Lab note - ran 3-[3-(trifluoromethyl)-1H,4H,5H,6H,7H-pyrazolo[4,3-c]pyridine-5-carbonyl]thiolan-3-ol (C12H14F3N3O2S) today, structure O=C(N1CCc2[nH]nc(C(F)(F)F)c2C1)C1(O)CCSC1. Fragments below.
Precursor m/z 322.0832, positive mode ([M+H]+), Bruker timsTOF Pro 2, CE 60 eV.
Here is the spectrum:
<mzs>155.0420 148.0533 145.0562 143.0537 128.0324 107.0294 95.0293 85.0127</mzs>
<intensities>100 33 41 38 41 33 59 55</intensities>
CCS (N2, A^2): 170.1
